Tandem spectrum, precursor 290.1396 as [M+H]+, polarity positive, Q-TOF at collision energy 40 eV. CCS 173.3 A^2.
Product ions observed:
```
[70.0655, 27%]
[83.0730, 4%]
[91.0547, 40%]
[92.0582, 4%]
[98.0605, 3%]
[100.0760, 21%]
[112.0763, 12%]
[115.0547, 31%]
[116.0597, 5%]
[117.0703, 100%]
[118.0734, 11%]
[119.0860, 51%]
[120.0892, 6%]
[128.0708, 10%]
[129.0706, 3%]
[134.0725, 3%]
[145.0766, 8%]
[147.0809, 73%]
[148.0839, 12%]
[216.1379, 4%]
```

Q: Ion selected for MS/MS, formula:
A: C16H20NO4+
Q: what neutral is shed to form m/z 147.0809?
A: C6H9NO3
Q: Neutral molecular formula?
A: C16H19NO4
Q: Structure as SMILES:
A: O=C(O)C1CCCN1C(=O)COc1ccc2c(c1)CCC2
Q: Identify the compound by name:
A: 1-[2-(2,3-dihydro-1H-inden-5-yloxy)acetyl]pyrrolidine-2-carboxylic acid
